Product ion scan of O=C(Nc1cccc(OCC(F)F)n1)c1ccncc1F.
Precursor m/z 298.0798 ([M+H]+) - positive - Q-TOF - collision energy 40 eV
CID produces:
{"data": {"98.040": 100,"201.048": 48,"158.042": 28,"124.020": 20,"119.024": 18,"185.059": 17,"94.029": 16,"181.041": 10}}
